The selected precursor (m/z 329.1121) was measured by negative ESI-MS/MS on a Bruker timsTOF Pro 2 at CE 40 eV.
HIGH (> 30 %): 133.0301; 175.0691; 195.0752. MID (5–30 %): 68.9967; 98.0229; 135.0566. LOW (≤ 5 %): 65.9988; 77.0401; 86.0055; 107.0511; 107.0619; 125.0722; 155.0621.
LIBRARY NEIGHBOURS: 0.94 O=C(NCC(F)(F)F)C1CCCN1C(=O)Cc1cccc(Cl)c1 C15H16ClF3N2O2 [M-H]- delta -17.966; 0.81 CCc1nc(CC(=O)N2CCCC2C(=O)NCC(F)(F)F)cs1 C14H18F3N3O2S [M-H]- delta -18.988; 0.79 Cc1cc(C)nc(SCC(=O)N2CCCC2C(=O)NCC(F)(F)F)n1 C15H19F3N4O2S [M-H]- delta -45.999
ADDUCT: [M-H]-
FORMULA: C15H17F3N2O3
PRECURSOR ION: C15H16F3N2O3-
FRAGMENTS: 195.0752 C7H10F3N2O-; 175.0691 C7H9F2N2O-; 68.9967 CF3-
SMILES: O=C(NCC(F)(F)F)C1CCCN1C(=O)Cc1ccccc1O
